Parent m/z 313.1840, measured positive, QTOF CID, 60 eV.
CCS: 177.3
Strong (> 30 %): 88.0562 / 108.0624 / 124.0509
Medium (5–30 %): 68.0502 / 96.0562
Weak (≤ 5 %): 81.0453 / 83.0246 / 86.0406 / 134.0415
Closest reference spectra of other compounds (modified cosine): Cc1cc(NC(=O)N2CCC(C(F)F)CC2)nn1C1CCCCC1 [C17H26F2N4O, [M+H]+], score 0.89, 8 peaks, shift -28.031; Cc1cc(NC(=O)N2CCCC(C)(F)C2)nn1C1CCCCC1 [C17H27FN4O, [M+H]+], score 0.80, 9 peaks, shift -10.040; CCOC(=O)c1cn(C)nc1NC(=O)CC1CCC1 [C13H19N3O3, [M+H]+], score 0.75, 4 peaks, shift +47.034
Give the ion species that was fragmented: [M+H]+
Which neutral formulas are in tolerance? C15H22F2N4O (+1.8 ppm), C10H25FN6O2S (+7.5 ppm), C17H25FO4 (+9.7 ppm); 24 CHNOPSFCl formulas within 10 ppm
What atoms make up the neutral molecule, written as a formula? C15H22F2N4O
What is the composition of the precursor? C15H23F2N4O+
What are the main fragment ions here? 124.0509 C5H6N3O+, 108.0624 C4H8F2N+, 96.0562 C4H6N3+, 88.0562 C4H7FN+, 68.0502 C4H6N+
Structural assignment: c1c(NC(=O)N2CCC(F)(F)C2)nn(C2CCCCC2)c1C
